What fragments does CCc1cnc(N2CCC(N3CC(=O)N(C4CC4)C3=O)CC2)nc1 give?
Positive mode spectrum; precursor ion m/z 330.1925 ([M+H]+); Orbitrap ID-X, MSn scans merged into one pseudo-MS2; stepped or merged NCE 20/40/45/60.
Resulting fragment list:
53.0386, 18 C4H5+ | 67.0415, 7 C4H5N+ | 80.0493, 12 C5H6N+ | 94.0524, 5 C5H6N2+ | 121.0633, 12 C6H7N3+ | 125.0708, 21 C6H9N2O+ | 136.0868, 100 C7H10N3+ | 147.0789, 14 C8H9N3+ | 162.1024, 38 C9H12N3+ | 188.1181, 5 C11H14N3+ | 190.1338, 69 C11H16N3+ | 330.1924, 55 C17H24N5O2+
